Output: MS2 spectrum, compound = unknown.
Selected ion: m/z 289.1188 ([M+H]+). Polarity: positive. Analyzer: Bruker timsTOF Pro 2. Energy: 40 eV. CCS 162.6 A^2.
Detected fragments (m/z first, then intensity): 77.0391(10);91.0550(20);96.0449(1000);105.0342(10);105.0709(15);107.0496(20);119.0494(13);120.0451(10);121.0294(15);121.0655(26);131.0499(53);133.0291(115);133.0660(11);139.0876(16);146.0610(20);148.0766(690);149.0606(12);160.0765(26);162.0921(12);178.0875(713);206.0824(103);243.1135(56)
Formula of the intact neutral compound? C15H16N2O4
Give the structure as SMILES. Cc1cnc(CN2CCOc3ccccc3C2C(=O)O)o1
Name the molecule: 4-[(5-methyl-1,3-oxazol-2-yl)methyl]-2,3,4,5-tetrahydro-1,4-benzoxazepine-5-carboxylic acid
